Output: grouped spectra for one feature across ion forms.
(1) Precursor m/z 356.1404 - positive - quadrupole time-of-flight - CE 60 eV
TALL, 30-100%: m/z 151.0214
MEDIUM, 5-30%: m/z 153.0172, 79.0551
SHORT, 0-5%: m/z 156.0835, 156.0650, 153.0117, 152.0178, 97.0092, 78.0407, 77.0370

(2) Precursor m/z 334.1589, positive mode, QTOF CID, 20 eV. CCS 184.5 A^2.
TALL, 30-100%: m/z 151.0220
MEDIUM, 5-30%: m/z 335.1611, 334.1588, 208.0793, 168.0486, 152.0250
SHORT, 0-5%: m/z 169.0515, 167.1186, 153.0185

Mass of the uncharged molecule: 333.1512 from 356.1404 as [M+Na]+; 333.1516 from 334.1589 as [M+H]+.
Question: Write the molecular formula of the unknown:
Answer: C17H23N3O2S
Question: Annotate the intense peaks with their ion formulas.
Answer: from the [M+H]+ precursor, 208.0793 C11H14NOS+; 168.0486 C8H10NOS+; 167.1186 C9H15N2O+; 151.0220 C8H7OS+
Question: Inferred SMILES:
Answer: CC(C)(C)c1nc(C(C)(C)NC(=O)c2cc3c(s2)CCC3)no1
